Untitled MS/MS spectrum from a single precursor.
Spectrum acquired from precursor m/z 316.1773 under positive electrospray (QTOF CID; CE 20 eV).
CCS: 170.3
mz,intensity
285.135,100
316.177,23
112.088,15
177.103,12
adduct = [M+H]+
neutral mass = 315.1695
precursor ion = C16H22N5O2+
formula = C16H21N5O2
groups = amide, aniline nitrogen, benzene ring, pyrazole
smiles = CNC(=O)c1cccc(NCC(=O)Nc2cc(C)nn2C)c1C
name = 3-({[(1,3-dimethyl-1H-pyrazol-5-yl)carbamoyl]methyl}amino)-N,2-dimethylbenzamide
